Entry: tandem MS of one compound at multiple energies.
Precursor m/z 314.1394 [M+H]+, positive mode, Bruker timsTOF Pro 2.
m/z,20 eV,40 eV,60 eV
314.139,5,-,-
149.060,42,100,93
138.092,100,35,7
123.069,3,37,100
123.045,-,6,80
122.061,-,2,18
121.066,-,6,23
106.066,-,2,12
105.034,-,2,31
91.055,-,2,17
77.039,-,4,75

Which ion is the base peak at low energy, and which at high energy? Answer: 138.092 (C8H12NO+) and 123.069 (C7H9NO+), respectively.
Peak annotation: 149.060 C9H9O2+, 138.092 C8H12NO+, 123.069 C7H9NO+, 123.045 C7H7O2+, 122.061 C7H8NO+, 121.066 C8H9O+, 106.066 C7H8N+, 105.034 C7H5O+. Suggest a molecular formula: C18H19NO4. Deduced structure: C(=O)(Cc1ccc2c(c1)OCCO2)Nc1cc(C)ccc1OC.
